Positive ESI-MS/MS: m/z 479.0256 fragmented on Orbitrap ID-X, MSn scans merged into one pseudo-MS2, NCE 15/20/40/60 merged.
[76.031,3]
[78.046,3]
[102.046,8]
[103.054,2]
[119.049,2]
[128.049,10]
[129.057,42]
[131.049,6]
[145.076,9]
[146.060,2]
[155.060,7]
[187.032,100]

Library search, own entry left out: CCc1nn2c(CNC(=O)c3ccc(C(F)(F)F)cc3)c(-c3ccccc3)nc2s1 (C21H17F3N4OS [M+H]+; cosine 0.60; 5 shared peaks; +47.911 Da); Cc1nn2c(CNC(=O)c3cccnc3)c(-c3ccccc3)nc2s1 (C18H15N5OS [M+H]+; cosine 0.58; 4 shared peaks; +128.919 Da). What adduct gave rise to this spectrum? [M+H]+. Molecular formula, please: C21H17Cl3N4OS. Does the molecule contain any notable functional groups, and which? amide, aniline nitrogen, benzene ring, pyridine. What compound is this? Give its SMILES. O=C(C=Cc1ccccc1)NC(NC(=S)Nc1cccc2cccnc12)C(Cl)(Cl)Cl. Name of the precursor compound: salubrinal.
